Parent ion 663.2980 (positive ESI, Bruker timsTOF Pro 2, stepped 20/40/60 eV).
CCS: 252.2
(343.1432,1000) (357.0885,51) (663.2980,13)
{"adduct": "[2M+Na]+", "formula": "C17H21FN2O3", "fragments": "343.1432 C17H21FN2NaO3+"}
